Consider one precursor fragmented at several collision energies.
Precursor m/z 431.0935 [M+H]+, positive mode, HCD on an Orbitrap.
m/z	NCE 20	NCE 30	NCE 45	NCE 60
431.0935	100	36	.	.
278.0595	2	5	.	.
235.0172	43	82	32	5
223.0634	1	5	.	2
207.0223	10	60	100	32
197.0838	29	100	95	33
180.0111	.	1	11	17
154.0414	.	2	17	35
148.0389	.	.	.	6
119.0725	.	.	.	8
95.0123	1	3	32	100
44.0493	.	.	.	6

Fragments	235.0172 C10H7N2O3S+, 207.0223 C9H7N2O2S+, 197.0838 C10H14ClN2+, 154.0414 C8H9ClN+
Formula	C20H19ClN4O3S
Smiles	O=C(Nc1nc(CC(=O)N2CCN(c3cccc(Cl)c3)CC2)cs1)c1ccco1
